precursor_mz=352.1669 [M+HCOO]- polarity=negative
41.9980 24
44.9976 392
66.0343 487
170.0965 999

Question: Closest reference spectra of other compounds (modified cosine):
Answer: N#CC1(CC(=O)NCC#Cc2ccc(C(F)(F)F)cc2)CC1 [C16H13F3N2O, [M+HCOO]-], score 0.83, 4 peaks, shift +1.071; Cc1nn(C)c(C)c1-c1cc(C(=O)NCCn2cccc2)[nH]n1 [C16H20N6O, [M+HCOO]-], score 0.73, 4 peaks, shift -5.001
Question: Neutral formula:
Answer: C19H21N3O
Question: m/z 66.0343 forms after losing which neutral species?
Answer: C16H18N2O3
Question: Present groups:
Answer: amide, benzene ring, pyridine
Question: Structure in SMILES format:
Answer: CC(C)c1cc(C(=O)NCCn2cccc2)c2ccccc2n1
Question: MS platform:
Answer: Orbitrap ID-X
Question: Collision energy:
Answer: 60% (normalized)
